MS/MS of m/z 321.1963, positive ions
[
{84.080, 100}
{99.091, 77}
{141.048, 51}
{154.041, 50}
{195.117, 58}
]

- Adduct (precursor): [M+H-H2O]+
- Determine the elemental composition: C21H26N2O2
- Formula, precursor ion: C21H25N2O+
- Are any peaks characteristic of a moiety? 84.080 = tetrahydropyridinium (piperidine type)
- What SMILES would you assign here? Cc1cccc(C(O)(C(=O)NN2CCCCC2)c2cccc(C)c2)c1
- Which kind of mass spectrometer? Orbitrap ID-X
- Collision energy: NCE 30
